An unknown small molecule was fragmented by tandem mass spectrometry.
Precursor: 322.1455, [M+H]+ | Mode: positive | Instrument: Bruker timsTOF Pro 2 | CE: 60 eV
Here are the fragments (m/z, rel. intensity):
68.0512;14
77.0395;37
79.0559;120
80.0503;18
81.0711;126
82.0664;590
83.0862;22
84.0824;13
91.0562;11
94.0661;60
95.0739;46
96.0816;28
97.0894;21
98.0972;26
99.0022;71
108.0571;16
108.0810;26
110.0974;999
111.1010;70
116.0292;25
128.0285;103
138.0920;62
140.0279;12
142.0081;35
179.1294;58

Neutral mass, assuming [M+H]+: 322.1455 - 1.0073 = 321.1382 Da.
Mass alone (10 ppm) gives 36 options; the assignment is C13H19N7OS, error +3.3 ppm, RDBE 8.
Fragment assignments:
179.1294 C9H15N4+, loss of C4H5N3OS
138.0920 C8H12NO+, loss of C5H8N6S
128.0285 C4H6N3S+, loss of C9H14N4O
110.0974 C7H12N+, loss of C6H8N6OS
99.0022 C3H3N2S+, loss of C10H17N5O
94.0661 C6H8N+, loss of C7H12N6OS
82.0664 C5H8N+, loss of C8H12N6OS
81.0711 C6H9+, loss of C7H11N7OS
79.0559 C6H7+, loss of C7H13N7OS
Annotated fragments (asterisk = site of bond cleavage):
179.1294 *CN1CCCCC1Cn1cncn1
138.0920 *CC1CCCCN1CC(*)=O
110.0974 *CC1CCCCN1C*
99.0022 *c1nnc(C)s1
What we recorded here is N-(5-methyl-1,3,4-thiadiazol-2-yl)-2-{2-[(1H-1,2,4-triazol-1-yl)methyl]piperidin-1-yl}acetamide, with formula C13H19N7OS and SMILES Cc1nnc(NC(=O)CN2CCCCC2Cn2cncn2)s1.
